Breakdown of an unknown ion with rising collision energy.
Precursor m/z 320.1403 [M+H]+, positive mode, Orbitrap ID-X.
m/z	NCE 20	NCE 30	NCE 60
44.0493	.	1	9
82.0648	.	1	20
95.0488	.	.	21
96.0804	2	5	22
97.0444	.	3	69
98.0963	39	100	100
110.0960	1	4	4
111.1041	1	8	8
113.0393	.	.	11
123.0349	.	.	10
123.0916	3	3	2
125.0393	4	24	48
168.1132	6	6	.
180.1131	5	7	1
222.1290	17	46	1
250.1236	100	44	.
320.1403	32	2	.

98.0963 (C6H12N+) becomes the base peak at high energy, while 250.1236 (C14H17FNO2+) holds that role at low energy.
Question: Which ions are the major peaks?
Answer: 250.1236 C14H17FNO2+, 222.1290 C13H17FNO+, 125.0393 C7H6FO+, 113.0393 C6H6FO+, 98.0963 C6H12N+, 97.0444 C6H6F+, 96.0804 C6H10N+, 95.0488 C6H7O+
Question: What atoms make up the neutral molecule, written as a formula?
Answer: C16H18FN3O3
Question: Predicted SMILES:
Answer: O=C(COc1ccccc1F)N1CCCCCC1c1ncon1
